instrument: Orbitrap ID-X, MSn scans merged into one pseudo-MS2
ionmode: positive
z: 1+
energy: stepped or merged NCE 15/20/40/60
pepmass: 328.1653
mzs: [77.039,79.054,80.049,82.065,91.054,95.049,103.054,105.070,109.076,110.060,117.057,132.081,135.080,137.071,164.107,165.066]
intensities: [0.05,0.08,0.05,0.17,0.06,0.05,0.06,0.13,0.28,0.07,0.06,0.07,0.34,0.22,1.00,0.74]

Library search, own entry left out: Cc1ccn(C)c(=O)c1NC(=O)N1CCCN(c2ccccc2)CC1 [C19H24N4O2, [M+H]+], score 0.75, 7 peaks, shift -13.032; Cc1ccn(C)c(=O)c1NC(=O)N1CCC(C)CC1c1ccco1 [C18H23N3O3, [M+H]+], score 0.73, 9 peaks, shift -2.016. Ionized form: [M+H]+. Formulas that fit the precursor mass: C18H21N3O3 (-0.8 ppm), C11H21N9OS (-2.9 ppm), C12H27Cl2N5O (-3.8 ppm); 18 CHNOPSFCl formulas within 5 ppm. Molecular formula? C18H21N3O3. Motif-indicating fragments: 91.054 = benzyl/tropylium. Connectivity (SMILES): Cc1ccn(C)c(=O)c1NC(=O)N1CCc2c(cccc2OC)C1.
